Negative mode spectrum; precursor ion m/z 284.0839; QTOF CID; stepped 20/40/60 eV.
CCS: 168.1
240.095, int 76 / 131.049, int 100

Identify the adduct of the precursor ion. [M-H]-. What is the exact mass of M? 285.0914. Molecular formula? C15H12FN3O2. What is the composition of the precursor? C15H11FN3O2-. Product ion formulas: 240.095 C14H11FN3-. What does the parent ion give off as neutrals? CO2 (carbon dioxide) to 240.095. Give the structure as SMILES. O=C(O)c1n[nH]c2ccc(NCc3ccc(F)cc3)cc12.
